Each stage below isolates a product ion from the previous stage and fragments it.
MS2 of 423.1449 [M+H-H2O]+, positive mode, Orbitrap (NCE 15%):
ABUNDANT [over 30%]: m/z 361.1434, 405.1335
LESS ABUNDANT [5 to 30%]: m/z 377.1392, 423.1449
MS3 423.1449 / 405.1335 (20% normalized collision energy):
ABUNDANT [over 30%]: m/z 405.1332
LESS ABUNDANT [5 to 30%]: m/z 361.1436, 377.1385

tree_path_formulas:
C24H23O7+, minus H2O gives C24H21O6+
Which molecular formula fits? C24H24O8
What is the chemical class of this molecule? Depsides and depsidones
Biosynthetic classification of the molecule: Polyketides > Aromatic polyketides
Proposed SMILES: CC=C(C)c1cc(OC)c(C)c2c1Oc1c(CO)c(O)cc(C(C)=CC(=O)O)c1C(=O)O2
What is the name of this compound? Auranticin A
